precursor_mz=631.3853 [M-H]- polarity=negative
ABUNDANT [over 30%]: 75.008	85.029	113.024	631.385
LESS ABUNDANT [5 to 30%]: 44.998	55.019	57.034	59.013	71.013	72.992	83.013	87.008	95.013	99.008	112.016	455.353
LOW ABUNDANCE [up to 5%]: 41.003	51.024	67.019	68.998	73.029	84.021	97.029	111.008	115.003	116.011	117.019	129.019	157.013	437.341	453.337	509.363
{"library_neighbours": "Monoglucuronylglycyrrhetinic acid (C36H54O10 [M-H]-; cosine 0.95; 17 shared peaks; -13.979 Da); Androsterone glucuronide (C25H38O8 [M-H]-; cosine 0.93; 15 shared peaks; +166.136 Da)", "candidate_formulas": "C27H58FN4O9P (+0.1 ppm), C36H56O9 (+0.2 ppm), C40H57ClN2S (-0.8 ppm), C29H62ClN2O8P (-1.0 ppm), C39H62Cl2S (-3.7 ppm); 150 CHNOPSFCl formulas within 5 ppm", "formula": "C36H56O9", "fragments": "455.353 C30H47O3-, 113.024 C5H5O3-, 95.013 C5H3O2-, 85.029 C4H5O2-, 75.008 C2H3O3-, 71.013 C3H3O2-, 57.034 C3H5O-, 55.019 C3H3O-", "diagnostic_ions": "113.024 = hexuronic-acid or hexose ring fragment; 59.013 = acetate or sugar cross-ring ion", "class": "Terpene glycosides", "np_class": "Terpenoids; Triterpenoids", "groups": "carboxylic acid; alcohol; glycoside", "smiles": "CC1(C)CCC2(C(=O)O)CCC3(C)C(=CCC4C5(C)CCC(OC6OC(C(=O)O)C(O)C(O)C6O)C(C)(C)C5CCC43C)C2C1", "name": "Calenduloside E", "reported_from": "Hedera taurica, Aralia elata and others", "instrument": "Orbitrap ID-X, MSn scans merged into one pseudo-MS2", "collision_energy": "merged NCE 20/40/60"}
